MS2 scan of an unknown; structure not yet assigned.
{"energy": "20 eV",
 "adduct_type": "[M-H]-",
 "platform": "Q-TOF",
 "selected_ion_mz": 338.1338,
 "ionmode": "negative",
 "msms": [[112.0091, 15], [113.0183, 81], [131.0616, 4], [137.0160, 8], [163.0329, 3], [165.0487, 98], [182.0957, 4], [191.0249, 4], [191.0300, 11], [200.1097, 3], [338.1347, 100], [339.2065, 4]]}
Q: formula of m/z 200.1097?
C13H14NO-
Precursor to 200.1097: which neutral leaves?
C6H6N2S
Molecular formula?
C19H21N3OS
In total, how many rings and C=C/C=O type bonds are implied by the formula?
11
functional_groups:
amide; benzene ring; imidazole; thiazole
Report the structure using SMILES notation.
Cc1cn2c(CCC(=O)NC3CC3c3ccccc3C)csc2n1
What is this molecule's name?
3-{6-methylimidazo[2,1-b][1,3]thiazol-3-yl}-N-[2-(2-methylphenyl)cyclopropyl]propanamide
